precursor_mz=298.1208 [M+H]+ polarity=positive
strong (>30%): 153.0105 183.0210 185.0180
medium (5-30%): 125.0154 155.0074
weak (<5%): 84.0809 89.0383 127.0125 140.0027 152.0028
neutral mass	297.1132
formula	C15H20ClNO3
diagnostic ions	125.0154 = chlorobenzyl
name	methyl 4-chloro-3-({methyl[(oxolan-3-yl)methyl]amino}methyl)benzoate
smiles	COC(=O)c1ccc(Cl)c(CN(C)CC2CCOC2)c1
instrument	Bruker timsTOF Pro 2
collision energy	40 eV
ccs	166.2
